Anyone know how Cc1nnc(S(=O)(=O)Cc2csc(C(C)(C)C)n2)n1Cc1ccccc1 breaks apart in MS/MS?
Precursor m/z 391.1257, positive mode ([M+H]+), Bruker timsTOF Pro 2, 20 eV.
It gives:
strong (> 30 %):
91.0546 [C7H7+] 154.0689 [C8H12NS+] 327.1640 391.1261 [C18H23N4O2S2+]
weak (≤ 5 %):
244.0906 244.1159
